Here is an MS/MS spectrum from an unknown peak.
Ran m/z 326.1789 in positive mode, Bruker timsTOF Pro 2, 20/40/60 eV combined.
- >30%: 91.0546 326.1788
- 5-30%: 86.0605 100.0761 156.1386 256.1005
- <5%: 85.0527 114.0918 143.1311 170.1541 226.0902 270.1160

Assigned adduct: [M+H]+. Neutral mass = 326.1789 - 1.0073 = 325.1716 Da.
Of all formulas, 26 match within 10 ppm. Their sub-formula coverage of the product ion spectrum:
C17H27NO3S +1.4 ppm, 100%
C18H20FN5 +4.2 ppm, 100%
C17H24FNO4 +8.3 ppm, 100%
Tied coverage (C17H27NO3S / C18H20FN5). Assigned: C17H27NO3S | +1.4 ppm | RDBE 5
Candidate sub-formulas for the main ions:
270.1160 C13H20NO3S+, loss of butene (C4H8)
256.1005 C12H18NO3S+, loss of C5H10
156.1386 C9H18NO+, loss of C8H10O2S
100.0761 C5H10NO+, loss of C12H18O2S; methylene-morpholinium
91.0546 C7H7+, loss of C10H21NO3S; benzyl/tropylium
86.0605 C4H8NO+, loss of C13H20O2S
Which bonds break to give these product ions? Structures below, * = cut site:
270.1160 *C1CN(CCS(=O)(=O)Cc2ccccc2)CCO1
256.1005 *CN(CCO*)CCS(=O)(=O)Cc1ccccc1
156.1386 *CN1CCOC(C(C)(C)C)C1
100.0761 *CN1CCOC(*)C1
The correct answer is 2-tert-butyl-4-(2-phenylmethanesulfonylethyl)morpholine, C17H27NO3S, SMILES CC(C)(C)C1CN(CCS(=O)(=O)Cc2ccccc2)CCO1.
